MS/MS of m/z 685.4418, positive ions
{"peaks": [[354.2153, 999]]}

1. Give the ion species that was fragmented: [2M+Na]+
2. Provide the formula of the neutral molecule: C19H29N3O2
3. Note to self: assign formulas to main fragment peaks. 354.2153 C19H29N3NaO2+
4. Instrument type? Bruker timsTOF Pro 2
5. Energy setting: 60 eV
6. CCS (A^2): 266.7
